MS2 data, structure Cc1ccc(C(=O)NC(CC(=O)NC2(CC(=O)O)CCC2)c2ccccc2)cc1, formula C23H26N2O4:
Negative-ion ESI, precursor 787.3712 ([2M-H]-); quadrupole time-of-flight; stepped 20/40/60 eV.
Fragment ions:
{"peak_list": {"393.184": 1.00,"281.130": 0.05,"258.114": 0.27,"146.061": 0.08,"134.062": 0.04,"128.071": 0.13}}
CCS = 279.9
